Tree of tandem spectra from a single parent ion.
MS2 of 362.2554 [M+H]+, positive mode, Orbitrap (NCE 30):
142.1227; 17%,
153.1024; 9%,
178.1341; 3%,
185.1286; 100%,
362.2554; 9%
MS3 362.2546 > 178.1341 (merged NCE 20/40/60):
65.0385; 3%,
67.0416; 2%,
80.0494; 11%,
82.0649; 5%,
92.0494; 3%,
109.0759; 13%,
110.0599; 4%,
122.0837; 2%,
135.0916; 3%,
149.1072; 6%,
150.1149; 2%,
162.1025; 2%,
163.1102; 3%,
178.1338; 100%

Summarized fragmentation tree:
C19H32N5O2+ -(C9H16N2O2)-> C10H16N3+
{"formula": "C19H31N5O2", "smiles": "COCCN1CCC(NC(=O)N2CCc3cnc(C(C)C)nc3C2)CC1"}
